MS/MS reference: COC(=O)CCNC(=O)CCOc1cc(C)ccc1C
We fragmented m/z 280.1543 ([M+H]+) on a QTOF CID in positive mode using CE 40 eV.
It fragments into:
**over 30%** 105.0707 [C8H9+] 135.0813 [C9H11O+]
**5 to 30%** 77.0397 [C6H5+] 79.0554 [C6H7+] 87.0452 [C4H7O2+] 103.0552 [C8H7+] 107.0863 [C8H11+] 123.0816 [C8H11O+] 177.0919 [C11H13O2+]
**up to 5%** 104.0714 [C4H10NO2+]
